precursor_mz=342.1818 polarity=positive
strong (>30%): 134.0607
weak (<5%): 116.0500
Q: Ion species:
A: [M+H]+
Q: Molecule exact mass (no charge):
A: 341.1739
Q: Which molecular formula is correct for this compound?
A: C19H23N3O3
Q: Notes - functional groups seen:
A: ester; amide; benzene ring; pyrazole
Q: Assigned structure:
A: CC(C)(C)n1nc(C(=O)OCc2ccccc2C(N)=O)cc1C1CC1
Q: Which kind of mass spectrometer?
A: Bruker timsTOF Pro 2
Q: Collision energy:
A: 20 eV
Q: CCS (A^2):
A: 180.0
